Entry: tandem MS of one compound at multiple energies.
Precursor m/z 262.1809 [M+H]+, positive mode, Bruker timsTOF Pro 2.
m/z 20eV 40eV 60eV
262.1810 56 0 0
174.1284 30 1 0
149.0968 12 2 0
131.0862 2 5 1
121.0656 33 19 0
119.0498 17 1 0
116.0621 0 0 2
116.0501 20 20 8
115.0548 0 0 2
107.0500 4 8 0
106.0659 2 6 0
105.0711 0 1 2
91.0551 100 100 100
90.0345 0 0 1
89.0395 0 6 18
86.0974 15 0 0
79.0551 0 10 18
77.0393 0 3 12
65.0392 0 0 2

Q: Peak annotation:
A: 174.1284 C12H16N+; 149.0968 C10H13O+; 116.0501 C8H6N+; 91.0551 C7H7+; 89.0395 C7H5+; 86.0974 C5H12N+; 79.0551 C6H7+; 77.0393 C6H5+
Q: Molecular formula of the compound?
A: C16H23NO2
Q: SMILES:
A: c1ccc(C(NCC2CCC2)C(C)(C)C(=O)O)cc1
